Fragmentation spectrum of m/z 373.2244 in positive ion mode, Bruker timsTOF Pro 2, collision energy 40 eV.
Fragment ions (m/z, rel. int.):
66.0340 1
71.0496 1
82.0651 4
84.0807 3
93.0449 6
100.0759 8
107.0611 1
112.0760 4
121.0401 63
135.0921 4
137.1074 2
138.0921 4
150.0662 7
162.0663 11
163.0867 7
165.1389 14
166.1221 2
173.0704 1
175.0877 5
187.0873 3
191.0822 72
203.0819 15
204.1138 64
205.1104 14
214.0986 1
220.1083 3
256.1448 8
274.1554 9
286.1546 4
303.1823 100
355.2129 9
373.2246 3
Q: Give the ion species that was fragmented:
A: [M+H]+
Q: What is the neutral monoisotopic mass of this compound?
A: 372.2161
Q: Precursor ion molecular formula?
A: C20H29N4O3+
Q: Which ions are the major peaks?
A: 303.1823 C16H23N4O2+, 204.1138 C11H14N3O+, 203.0819 C11H11N2O2+, 191.0822 C10H11N2O2+, 121.0401 C6H5N2O+
Q: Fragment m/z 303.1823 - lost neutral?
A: C4H6O
Q: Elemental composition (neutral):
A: C20H28N4O3
Q: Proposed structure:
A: CC(C)C(=O)Nc1cc(C(=O)N2CCC(N3CCCCC3=O)CC2)ccn1
